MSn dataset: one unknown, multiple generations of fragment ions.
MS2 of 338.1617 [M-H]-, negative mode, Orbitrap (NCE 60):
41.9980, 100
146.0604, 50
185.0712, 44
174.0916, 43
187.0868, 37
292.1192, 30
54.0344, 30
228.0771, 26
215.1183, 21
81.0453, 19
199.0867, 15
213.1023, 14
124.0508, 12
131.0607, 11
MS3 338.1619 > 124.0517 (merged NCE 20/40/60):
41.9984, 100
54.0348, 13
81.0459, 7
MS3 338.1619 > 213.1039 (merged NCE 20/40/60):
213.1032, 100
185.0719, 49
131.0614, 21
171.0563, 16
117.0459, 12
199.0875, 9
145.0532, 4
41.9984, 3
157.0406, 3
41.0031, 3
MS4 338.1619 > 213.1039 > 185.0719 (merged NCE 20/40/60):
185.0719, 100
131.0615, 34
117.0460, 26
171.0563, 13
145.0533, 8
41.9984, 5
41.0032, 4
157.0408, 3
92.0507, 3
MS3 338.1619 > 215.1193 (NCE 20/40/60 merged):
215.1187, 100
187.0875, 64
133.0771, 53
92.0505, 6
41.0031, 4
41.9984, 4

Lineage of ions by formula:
C18H20N5O2- -(C13H14N2O)-> C5H6N3O-
C18H20N5O2- -(C5H7N3O)-> C13H13N2O- -(C2H4)-> C11H9N2O-
C18H20N5O2- -(C5H5N3O)-> C13H15N2O-
1. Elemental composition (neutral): C18H21N5O2
2. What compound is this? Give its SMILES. CC(=NNC(=O)c1ccn(C)n1)c1ccc(NC(=O)C2CCC2)cc1
